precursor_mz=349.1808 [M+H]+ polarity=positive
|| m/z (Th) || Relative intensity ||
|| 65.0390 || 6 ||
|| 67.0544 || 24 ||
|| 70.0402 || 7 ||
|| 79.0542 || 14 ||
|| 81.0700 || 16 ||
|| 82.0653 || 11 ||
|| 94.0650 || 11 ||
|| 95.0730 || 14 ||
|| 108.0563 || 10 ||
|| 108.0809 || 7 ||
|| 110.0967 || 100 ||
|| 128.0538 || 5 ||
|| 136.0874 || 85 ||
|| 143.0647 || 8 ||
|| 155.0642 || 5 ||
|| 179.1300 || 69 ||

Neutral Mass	348.1732
Candidate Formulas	C16H24N6OS (+0.8 ppm), C17H26F2O5 (-3.8 ppm), C12H24N6O6 (-6.3 ppm), C10H24ClF3N8 (-8.4 ppm), C21H23F3O (+9.8 ppm); 49 CHNOPSFCl formulas within 10 ppm
Formula	C16H24N6OS
Precursor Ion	C16H25N6OS+
Fragments	179.1300 C9H15N4+; 136.0874 C7H10N3+; 110.0967 C7H12N+; 95.0730 C6H9N+; 82.0653 C5H8N+; 81.0700 C6H9+; 79.0542 C6H7+; 67.0544 C5H7+
Smiles	CCc1nc(NC(=O)CN2CCCC(Cn3cncn3)C2)sc1C
Instrument	Bruker timsTOF Pro 2
Collision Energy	60 eV
Ccs	183.0
